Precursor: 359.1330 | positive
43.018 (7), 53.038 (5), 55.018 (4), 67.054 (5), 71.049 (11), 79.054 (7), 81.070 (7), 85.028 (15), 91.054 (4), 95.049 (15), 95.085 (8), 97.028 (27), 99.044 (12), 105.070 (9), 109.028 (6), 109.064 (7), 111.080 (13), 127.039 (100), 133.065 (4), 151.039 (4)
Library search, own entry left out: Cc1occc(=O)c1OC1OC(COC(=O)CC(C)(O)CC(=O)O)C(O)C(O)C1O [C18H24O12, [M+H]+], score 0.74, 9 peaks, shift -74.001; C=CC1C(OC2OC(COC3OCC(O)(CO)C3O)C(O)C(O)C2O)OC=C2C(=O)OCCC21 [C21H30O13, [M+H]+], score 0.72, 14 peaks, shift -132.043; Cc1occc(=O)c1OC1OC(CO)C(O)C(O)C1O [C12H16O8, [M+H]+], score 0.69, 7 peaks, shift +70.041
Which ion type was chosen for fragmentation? [M+H]+
Monoisotopic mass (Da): 358.1264
Write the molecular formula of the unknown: C16H22O9
What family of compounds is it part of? Organic oxygen compounds > Organooxygen compounds > Carbohydrates and carbohydrate conjugates
How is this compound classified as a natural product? Terpenoids > Monoterpenoids
Q: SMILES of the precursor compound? C=CC1C(OC2OC(CO)C(O)C(O)C2O)OC=C2C(=O)OCCC21
Identified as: Sweroside
Which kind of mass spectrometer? Orbitrap ID-X
Energy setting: NCE 60
